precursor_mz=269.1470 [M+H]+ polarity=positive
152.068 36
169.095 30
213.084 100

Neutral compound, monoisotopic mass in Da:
268.1399
What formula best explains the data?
C11H19F3N2O2
Neutral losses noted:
C4H8 (butene) to 213.084; C5H8O2 (a Boc group, as isobutene + CO2) to 169.095
Unsaturation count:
2
Does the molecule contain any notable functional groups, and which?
secondary amine, carbamate, piperidine, trifluoromethyl
Assigned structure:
FC(F)(F)C1CNCC(NC(=O)OC(C)(C)C)C1
What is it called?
cis-3-(Boc-amino)-5-(trifluormethyl)piperidine
MS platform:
Orbitrap ID-X
Collision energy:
NCE 20
